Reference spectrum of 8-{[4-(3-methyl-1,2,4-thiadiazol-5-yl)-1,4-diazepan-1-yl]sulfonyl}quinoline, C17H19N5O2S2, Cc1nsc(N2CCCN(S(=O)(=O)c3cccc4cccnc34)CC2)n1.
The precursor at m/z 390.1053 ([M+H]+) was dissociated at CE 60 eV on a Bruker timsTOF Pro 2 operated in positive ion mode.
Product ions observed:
192.0127 (51), 183.0707 (28), 176.0171 (32), 160.0231 (34), 154.0444 (32), 142.0441 (54), 128.0502 (999), 102.0375 (32), 101.0392 (119), 101.0173 (54), 82.0656 (64), 77.0390 (26)
Collision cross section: 180.2
